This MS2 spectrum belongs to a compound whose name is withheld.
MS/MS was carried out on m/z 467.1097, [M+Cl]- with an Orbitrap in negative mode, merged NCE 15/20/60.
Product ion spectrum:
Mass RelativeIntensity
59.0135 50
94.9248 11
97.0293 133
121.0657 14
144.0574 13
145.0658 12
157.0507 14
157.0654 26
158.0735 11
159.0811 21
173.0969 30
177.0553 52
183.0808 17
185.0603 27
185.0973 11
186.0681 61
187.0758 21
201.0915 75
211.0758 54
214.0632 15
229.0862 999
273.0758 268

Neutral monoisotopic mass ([M+Cl]-): 467.1097 - 34.9694 = 432.1403 Da
Considering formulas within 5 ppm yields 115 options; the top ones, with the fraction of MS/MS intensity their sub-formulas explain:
C19H16N10O3 -0.9 ppm, 99%
C21H19F3N4O3 -1.4 ppm, 99%
C22H24O9 -4.0 ppm, 98%
Equal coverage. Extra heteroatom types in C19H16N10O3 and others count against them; C22H24O9 stands (-4.0 ppm, RDBE 11).
MS2 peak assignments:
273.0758 C15H13O5-, loss of C7H11ClO4
229.0862 C14H13O3-, loss of C8H11ClO6
201.0915 C13H13O2-, loss of C9H11ClO7
186.0681 C12H10O2-, loss of C10H14ClO7
97.0293 C5H5O2-, loss of C17H19ClO7
This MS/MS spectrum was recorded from C=C1C(=O)OC2C1C(OC(=O)C(=CC)COC(C)=O)C(O)C(C)=C1C(=O)C3OC3(C)C12, which has the formula C22H24O9.
What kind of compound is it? Terpene lactones
What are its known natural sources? Lasiolaena santosii
